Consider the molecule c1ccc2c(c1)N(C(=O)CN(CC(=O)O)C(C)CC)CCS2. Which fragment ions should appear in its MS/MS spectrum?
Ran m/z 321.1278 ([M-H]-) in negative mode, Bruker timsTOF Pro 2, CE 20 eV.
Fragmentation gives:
86.024 (3), 126.092 (15), 142.087 (47), 150.038 (100), 170.082 (41), 321.127 (9)
CCS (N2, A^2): 188.6
